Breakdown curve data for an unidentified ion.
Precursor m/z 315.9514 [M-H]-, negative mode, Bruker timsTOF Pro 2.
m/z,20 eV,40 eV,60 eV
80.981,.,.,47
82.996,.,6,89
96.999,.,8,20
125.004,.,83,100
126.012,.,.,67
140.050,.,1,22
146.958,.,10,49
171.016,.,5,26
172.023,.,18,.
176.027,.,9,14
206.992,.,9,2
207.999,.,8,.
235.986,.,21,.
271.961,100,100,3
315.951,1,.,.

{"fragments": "271.961 C10H7ClNO2S2-, 235.986 C10H6NO2S2-, 146.958 C4H3O2S2-, 126.012 C6H5ClN-, 82.996 C4H3S-, 80.981 C4HS-", "formula": "C11H8ClNO4S2", "smiles": "O=C(O)c1c(Cl)cccc1NS(=O)(=O)c1ccsc1", "name": "2-chloro-6-(thiophene-3-sulfonamido)benzoic acid"}
